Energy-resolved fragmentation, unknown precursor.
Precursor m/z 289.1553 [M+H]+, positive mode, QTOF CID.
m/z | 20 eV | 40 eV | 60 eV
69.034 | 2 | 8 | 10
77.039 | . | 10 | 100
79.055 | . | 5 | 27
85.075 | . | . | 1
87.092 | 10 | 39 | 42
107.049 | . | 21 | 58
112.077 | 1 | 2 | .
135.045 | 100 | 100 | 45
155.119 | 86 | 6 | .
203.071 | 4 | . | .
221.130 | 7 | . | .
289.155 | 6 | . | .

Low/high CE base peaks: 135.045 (C8H7O2+) / 77.039 (C6H5+).
Fragment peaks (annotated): 155.119 C8H15N2O+; 135.045 C8H7O2+; 107.049 C7H7O+; 87.092 C4H11N2+; 79.055 C6H7+; 77.039 C6H5+. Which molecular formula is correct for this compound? C16H20N2O3. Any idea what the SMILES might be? Cc1ccc(O)c(C(=O)N2CCN(C(=O)C3CC3)CC2)c1.
